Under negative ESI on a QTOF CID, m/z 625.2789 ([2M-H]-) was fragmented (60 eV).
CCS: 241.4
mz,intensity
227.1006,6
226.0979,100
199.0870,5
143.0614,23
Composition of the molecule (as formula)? C17H19N3O3
What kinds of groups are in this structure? carboxylic acid, amide, benzene ring, pyrazole
Name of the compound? 3-{N-cyclopropyl-1-[4-(1H-pyrazol-1-yl)phenyl]formamido}-2-methylpropanoic acid
Predicted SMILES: CC(CN(C(=O)c1ccc(-n2cccn2)cc1)C1CC1)C(=O)O
